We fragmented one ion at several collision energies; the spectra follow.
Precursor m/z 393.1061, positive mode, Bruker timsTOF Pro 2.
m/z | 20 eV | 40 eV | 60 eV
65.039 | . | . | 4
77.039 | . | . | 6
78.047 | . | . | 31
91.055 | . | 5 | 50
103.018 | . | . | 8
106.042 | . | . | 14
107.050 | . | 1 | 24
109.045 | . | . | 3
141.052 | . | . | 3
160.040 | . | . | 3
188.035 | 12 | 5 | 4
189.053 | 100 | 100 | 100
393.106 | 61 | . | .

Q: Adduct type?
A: [M+H]+
Q: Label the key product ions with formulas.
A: 189.053 C9H8F3O+; 107.050 C7H7O+; 106.042 C7H6O+; 91.055 C7H7+; 78.047 C6H6+
Q: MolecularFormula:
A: C19H15F3N2O4
Q: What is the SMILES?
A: CN1C(=O)c2ccc(C(=O)NCc3cccc(OCC(F)(F)F)c3)cc2C1=O
